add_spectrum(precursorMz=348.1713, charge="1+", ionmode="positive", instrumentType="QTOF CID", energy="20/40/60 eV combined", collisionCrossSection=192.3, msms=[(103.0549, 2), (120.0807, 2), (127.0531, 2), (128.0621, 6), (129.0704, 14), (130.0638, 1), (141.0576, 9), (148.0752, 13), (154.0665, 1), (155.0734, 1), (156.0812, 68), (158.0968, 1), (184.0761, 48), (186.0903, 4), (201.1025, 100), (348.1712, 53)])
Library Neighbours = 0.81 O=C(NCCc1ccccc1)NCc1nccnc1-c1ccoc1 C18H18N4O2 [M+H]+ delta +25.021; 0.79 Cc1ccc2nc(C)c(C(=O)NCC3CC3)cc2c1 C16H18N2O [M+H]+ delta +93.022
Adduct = [M+H]+
Formula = C21H21N3O2
Fragments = 201.1025 C12H13N2O+, 184.0761 C12H10NO+, 156.0812 C11H10N+
Rdbe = 13
Smiles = Cc1nc2cc(C)ccc2cc1C(=O)NC1CCCc2[nH]c(=O)ccc21
